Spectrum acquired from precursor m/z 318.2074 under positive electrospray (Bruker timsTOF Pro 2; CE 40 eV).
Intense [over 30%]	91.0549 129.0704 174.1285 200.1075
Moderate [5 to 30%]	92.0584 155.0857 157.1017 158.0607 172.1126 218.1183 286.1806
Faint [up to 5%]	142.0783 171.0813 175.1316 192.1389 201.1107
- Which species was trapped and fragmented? [M+H]+
- Determine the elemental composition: C19H27NO3
- Any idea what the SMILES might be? COC1(CC(=O)N2CCCC(CO)(c3ccccc3)C2)CCC1
- Which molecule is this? 1-[3-(hydroxymethyl)-3-phenylpiperidin-1-yl]-2-(1-methoxycyclobutyl)ethan-1-one
